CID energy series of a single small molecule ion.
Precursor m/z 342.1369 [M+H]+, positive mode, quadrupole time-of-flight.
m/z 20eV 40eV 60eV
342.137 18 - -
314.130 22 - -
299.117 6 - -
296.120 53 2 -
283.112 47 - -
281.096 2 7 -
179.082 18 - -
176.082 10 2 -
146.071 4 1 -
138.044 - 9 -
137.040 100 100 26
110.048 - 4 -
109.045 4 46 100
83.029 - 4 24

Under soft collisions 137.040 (C8H6FO+) leads; under hard collisions 109.045 (C7H6F+) leads.
1. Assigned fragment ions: 137.040 C8H6FO+, 109.045 C7H6F+
2. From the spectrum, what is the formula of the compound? C17H16FN5O2
3. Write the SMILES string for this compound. COc1ccc(NC(=O)c2ccc(C)c(F)c2)cc1-n1nnnc1C
